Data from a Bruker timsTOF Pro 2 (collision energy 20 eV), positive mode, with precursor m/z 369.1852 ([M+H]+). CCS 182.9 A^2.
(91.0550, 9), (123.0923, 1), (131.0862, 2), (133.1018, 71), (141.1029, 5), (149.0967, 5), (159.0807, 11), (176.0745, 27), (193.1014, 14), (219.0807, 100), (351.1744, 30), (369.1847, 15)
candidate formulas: C15H26F6O3 (-1.9 ppm), C18H28N2O4S (+2.6 ppm), C13H29ClN6O2S (+4.9 ppm), C14H24N8O2S (+9.9 ppm); 65 CHNOPSFCl formulas within 10 ppm
formula: C18H28N2O4S
fragments: 351.1744 C18H27N2O3S+; 176.0745 C7H14NO2S+; 159.0807 C11H11O+; 133.1018 C10H13+; 91.0550 C7H7+
diagnostic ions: 91.0550 = benzyl/tropylium
rdbe: 6
smiles: CC(c1ccccc1)C(C)(O)C(=O)NCC1CCN(S(C)(=O)=O)CC1
